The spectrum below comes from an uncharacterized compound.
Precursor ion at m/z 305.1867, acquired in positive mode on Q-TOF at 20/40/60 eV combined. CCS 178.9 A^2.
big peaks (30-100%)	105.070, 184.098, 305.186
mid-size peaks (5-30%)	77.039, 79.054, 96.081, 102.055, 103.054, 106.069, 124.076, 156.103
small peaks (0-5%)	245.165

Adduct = [M+H]+
Formula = C17H24N2O3
Smiles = COC(=O)CN1CCC(C(=O)NCc2ccc(C)cc2)CC1
